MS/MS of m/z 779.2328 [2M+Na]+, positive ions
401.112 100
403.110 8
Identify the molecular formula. C19H20F2N2O2S
Ion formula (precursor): C38H40F4N4NaO4S2+
Which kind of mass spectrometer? Bruker timsTOF Pro 2
Which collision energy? 20/40/60 eV combined
CCS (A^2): 268.8
